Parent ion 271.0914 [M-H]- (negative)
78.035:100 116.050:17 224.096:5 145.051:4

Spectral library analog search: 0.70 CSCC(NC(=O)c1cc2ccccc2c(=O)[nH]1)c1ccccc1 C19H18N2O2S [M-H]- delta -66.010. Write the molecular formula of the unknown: C15H16N2OS. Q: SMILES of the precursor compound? CSCc1cccc(CNC(=O)c2ccncc2)c1. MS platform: Bruker timsTOF Pro 2. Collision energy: 60 eV. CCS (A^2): 168.2.
